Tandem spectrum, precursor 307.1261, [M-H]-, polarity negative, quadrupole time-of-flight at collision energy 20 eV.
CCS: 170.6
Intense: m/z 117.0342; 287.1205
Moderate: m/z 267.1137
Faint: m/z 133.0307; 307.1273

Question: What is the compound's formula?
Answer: C16H18F2N2O2
Question: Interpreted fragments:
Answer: 287.1205 C16H16FN2O2-, 267.1137 C16H15N2O2-, 117.0342 C8H5O-
Question: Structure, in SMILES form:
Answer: O=C(NCC1CCCN1CC(F)F)c1coc2ccccc12
